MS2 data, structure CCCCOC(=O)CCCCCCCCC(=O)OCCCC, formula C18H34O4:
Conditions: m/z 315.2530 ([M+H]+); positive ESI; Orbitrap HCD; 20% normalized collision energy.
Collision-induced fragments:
large at m/z 203.128 [C10H19O4+]; 139.112 [C9H15O+].
medium at m/z 121.101 [C9H13+]; 259.191 [C14H27O4+]; 185.118 [C10H17O3+]; 157.122 [C9H17O2+]; 149.096 [C10H13O+]; 167.107 [C10H15O2+].
small at m/z 81.070 [C6H9+].
